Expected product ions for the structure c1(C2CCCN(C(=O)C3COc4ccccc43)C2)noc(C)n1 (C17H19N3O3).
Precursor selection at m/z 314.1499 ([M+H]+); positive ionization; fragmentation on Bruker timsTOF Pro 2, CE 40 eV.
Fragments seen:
119.0499:100 91.0549:93 168.1139:64 126.1033:60 109.0765:13 139.0875:10 127.0870:5 97.0767:3
